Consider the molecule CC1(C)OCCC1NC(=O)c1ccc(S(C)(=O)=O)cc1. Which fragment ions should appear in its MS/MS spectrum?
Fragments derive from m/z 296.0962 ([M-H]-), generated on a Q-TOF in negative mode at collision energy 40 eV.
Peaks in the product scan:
76.033:2[C6H4-] 78.987:21[CH3O2S-] 139.993:49[C6H4O2S-] 155.017:100[C7H7O2S-]
